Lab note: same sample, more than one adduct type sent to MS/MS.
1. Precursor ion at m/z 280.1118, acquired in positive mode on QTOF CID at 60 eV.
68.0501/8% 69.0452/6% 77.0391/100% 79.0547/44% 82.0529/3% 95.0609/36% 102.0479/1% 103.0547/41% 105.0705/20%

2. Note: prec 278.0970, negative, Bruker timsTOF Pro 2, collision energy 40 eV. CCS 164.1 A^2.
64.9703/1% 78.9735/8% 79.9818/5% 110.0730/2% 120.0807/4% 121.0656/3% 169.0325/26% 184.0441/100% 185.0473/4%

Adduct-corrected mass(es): 279.1045 from 280.1118 as [M+H]+, 279.1043 from 278.0970 as [M-H]-.
formula: C13H17N3O2S
fragments: from the [M+H]+ precursor, 105.0705 C8H9+; 103.0547 C8H7+; 95.0609 C5H7N2+; 79.0547 C6H7+; 77.0391 C6H5+
name: 2-ethyl-N-[2-(1H-pyrazol-4-yl)ethyl]benzene-1-sulfonamide
smiles: CCc1ccccc1S(=O)(=O)NCCc1cn[nH]c1
